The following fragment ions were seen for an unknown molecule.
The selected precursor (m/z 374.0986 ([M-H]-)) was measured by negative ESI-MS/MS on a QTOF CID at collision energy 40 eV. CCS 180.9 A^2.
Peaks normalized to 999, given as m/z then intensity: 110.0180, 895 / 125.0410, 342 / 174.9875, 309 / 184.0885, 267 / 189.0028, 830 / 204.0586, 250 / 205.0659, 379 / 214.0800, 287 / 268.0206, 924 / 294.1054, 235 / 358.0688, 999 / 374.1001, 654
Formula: C18H18FN3O3S
Smiles: COc1cc(S(=O)(=O)Nc2ccnn2Cc2cccc(C)c2)ccc1F
